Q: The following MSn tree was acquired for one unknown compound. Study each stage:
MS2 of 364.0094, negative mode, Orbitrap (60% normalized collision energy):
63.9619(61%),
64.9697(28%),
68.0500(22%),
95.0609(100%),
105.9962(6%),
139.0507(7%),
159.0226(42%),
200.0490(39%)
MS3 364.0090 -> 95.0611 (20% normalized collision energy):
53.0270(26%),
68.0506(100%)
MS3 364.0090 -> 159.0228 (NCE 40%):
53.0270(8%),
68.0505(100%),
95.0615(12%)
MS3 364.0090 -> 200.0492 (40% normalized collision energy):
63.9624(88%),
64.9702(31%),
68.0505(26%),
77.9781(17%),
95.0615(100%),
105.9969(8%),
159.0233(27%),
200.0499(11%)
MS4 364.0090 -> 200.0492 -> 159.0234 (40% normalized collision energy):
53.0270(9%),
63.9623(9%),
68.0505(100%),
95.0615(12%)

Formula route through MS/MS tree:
C13H13Cl2FN3O2S- -(C8H6Cl2FNO2S)-> C5H7N2-
C13H13Cl2FN3O2S- -(C8H6Cl2FN)-> C5H7N2O2S-
C13H13Cl2FN3O2S- -(C6H3Cl2F)-> C7H10N3O2S- -(C2H3N)-> C5H7N2O2S-
What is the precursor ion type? [M-H]-
Based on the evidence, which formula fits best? C13H14Cl2FN3O2S
Tentative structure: c1(S(=O)(=O)NC(C)c2cc(F)c(Cl)cc2Cl)c(C)cnn1C
Compound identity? N-[1-(2,4-dichloro-5-fluorophenyl)ethyl]-1,4-dimethyl-1H-pyrazole-5-sulfonamide
